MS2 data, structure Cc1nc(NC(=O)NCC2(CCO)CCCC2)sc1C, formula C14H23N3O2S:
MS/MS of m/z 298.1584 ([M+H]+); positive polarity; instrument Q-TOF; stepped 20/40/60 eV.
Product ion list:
155.0280 | 100 (C6H7N2OS+) / 144.1386 | 67 (C8H18NO+) / 129.0485 | 52 (C5H9N2S+) / 109.1014 | 13 (C8H13+) / 87.0266 | 13 / 85.0112 | 2 / 298.1588 | 2 (C14H24N3O2S+) / 128.0166 | 2
Collision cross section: 172.5
